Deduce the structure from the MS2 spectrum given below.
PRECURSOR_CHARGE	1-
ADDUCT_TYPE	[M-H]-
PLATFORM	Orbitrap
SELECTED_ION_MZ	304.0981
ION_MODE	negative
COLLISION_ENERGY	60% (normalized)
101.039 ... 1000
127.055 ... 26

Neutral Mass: 305.1052
Formula: C19H15NO3
Rdbe: 13
Groups: amide; ketone; benzene ring; furan
Smiles: Cc1cccc(NC(=O)c2ccc(C(=O)c3ccccc3)o2)c1
Name: 5-benzoyl-N-(3-methylphenyl)-2-furamide
